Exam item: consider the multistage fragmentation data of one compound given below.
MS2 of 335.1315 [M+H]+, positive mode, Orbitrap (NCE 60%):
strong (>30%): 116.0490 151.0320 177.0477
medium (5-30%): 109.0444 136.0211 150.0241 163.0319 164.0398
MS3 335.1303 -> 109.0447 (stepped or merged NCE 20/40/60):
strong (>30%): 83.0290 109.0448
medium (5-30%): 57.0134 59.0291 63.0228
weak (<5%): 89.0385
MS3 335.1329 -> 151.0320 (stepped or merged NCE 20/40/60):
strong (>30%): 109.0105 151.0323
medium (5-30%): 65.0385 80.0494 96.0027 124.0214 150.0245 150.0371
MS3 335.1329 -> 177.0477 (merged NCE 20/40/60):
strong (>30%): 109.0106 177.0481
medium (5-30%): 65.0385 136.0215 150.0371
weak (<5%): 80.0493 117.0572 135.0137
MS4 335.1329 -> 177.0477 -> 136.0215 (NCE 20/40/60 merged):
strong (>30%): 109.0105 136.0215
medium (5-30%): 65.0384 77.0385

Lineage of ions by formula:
C19H19N4S+ -(C12H12N2)-> C7H7N2S+
C19H19N4S+ -(C10H10N2)-> C9H9N2S+ -(C2H3N)-> C7H6NS+
Question: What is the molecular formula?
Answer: C19H18N4S
Question: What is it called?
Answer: 4-{[4-(1,3-benzothiazol-2-yl)piperazin-1-yl]methyl}benzonitrile
Question: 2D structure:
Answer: N#Cc1ccc(CN2CCN(c3nc4ccccc4s3)CC2)cc1
